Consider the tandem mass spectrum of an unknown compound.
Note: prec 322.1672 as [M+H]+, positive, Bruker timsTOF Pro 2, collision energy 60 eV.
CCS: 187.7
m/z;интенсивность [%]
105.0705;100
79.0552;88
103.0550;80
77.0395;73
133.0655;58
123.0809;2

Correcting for [M+H]+, the parent compound comes out at 322.1672 - 1.0073 = 321.1599 Da.
Of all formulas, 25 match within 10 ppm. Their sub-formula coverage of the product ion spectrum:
C15H20FN5O2 -0.6 ppm, 100%
C16H24N3O2P -2.1 ppm, 100%
C17H24ClN3O -2.7 ppm, 100%
C18H19N5O +3.0 ppm, 100%
C17H23NO5 +7.2 ppm, 100%
Coverage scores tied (C18H19N5O, C17H23NO5); formula set to C18H19N5O (+3.0 ppm, RDBE 12).
Sub-formulas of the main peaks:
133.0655 C9H9O+, loss of C9H11N5
105.0705 C8H9+, loss of C10H11N5O
103.0550 C8H7+, loss of C10H13N5O
79.0552 C6H7+, loss of C12H13N5O
77.0395 C6H5+, loss of C12H15N5O; phenyl
Structure: CCc1ccc(C(=O)N2CCN(c3cnc(C#N)cn3)CC2)cc1 (C18H19N5O).
